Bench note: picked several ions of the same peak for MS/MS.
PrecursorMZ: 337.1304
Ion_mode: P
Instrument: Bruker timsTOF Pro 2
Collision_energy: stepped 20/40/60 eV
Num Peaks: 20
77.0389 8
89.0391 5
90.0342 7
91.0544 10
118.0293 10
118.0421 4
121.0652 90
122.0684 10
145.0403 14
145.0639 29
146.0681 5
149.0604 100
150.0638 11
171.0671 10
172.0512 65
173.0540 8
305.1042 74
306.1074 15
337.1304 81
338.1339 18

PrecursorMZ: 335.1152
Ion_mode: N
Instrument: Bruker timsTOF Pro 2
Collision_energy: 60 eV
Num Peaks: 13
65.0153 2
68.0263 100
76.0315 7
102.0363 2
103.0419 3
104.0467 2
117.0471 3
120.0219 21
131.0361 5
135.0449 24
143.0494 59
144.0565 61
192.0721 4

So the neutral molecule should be 336.1231 from 337.1304 as [M+H]+, 336.1225 from 335.1152 as [M-H]-.
Proposed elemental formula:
C18H16N4O3
Determine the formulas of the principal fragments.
from the [M+H]+ precursor, 305.1042 C17H13N4O2+; 172.0512 C9H6N3O+; 149.0604 C9H9O2+; 121.0652 C8H9O+; 91.0544 C7H7+
Name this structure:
methyl 4-({[4-(1H-1,2,4-triazol-1-yl)phenyl]formamido}methyl)benzoate
What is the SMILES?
COC(=O)c1ccc(CNC(=O)c2ccc(-n3cncn3)cc2)cc1
